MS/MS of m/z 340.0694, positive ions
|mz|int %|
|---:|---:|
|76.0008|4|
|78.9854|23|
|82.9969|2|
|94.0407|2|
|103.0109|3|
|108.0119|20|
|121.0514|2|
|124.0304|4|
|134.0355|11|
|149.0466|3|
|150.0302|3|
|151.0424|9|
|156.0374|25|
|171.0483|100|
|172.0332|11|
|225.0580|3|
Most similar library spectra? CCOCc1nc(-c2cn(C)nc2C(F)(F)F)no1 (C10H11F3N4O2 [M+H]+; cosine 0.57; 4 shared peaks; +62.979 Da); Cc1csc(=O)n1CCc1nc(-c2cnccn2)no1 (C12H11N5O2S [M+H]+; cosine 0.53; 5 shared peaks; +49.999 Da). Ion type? [M+H]+. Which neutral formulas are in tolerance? C10H12F3N5O3S (+2.4 ppm), C11H21Cl2F2NO2S (-5.0 ppm), C14H14ClF4NO2 (-8.2 ppm); 101 CHNOPSFCl formulas within 10 ppm. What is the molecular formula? C10H12F3N5O3S. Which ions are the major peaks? 78.9854 CH3O2S+. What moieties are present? sulfonamide; pyrazole; trifluoromethyl. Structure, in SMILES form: Cn1cc(-c2noc(CCNS(C)(=O)=O)n2)c(C(F)(F)F)n1. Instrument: Bruker timsTOF Pro 2. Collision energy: 60 eV. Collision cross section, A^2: 166.3.
